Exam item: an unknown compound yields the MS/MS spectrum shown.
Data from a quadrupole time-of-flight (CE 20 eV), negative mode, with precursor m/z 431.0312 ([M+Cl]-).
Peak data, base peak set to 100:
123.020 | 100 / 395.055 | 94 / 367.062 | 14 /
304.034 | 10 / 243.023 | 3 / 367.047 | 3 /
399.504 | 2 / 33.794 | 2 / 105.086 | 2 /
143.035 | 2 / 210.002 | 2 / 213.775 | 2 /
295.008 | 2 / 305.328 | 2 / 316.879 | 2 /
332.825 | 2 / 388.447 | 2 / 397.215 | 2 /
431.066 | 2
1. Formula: C15H11F3N6O2S
2. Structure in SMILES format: Cc1sc(NC(=O)c2cn(CC(N)=O)nn2)nc1-c1c(F)cc(F)cc1F
